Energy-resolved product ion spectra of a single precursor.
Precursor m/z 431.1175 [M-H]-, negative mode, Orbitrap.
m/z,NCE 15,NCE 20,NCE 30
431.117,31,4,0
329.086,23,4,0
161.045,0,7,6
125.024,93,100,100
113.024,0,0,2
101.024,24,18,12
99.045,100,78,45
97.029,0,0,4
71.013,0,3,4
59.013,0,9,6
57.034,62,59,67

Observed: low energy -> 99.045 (C5H7O2-) base peak; high energy -> 125.024 (C6H5O3-) base peak.
Formula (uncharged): C18H24O12. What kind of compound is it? Saccharolipids. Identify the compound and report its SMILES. Cc1occc(=O)c1OC1OC(COC(=O)CC(C)(O)CC(=O)O)C(O)C(O)C1O. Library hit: Licoagroside B. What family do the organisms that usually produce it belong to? Fabaceae.
